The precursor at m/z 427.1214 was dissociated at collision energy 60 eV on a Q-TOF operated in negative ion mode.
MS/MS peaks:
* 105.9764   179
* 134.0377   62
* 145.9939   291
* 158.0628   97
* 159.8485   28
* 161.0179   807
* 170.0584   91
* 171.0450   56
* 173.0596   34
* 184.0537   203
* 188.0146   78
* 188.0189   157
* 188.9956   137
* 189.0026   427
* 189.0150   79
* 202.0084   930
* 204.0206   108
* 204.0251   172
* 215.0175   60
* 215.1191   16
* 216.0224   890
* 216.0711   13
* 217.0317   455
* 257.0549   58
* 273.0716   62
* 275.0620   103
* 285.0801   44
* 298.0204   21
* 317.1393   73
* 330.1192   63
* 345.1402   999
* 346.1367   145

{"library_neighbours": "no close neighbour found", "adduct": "[M+HCOO]-", "candidate_formulas": "C17H23ClN4O2S (+0.5 ppm), C12H21ClF2N8S (-9.0 ppm), C10H24ClFN4O8 (-9.1 ppm); 141 CHNOPSFCl formulas within 10 ppm", "formula": "C17H23ClN4O2S", "smiles": "c1c(C(=O)NCCN2CCOC(C)(C)C2)c(-c2ccc(Cl)s2)nn1C"}
